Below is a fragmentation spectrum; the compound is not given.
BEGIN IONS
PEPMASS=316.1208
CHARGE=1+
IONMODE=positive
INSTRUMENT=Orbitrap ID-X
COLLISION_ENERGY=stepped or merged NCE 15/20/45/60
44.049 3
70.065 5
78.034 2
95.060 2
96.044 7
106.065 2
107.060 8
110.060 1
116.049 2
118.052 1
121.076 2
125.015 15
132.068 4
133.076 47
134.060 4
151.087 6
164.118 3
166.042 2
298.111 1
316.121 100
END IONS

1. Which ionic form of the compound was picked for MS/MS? [M+H]+
2. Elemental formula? C17H18ClN3O
3. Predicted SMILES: O=C(Cc1ccccc1Cl)N(C)C1CN(c2ccccn2)C1
